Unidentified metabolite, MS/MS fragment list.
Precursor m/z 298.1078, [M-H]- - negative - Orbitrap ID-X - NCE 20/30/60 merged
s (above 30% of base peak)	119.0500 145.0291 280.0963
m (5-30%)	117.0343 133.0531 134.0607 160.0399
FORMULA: C17H17NO4
CLASS: Cinnamic acids and derivatives / Hydroxycinnamic acids and derivatives
SMILES: O=C(C=Cc1ccc(O)cc1)NCC(O)c1ccc(O)cc1
NAME: N-trans-p-Coumaroyloctopamine
REPORTED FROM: Solanum melongena
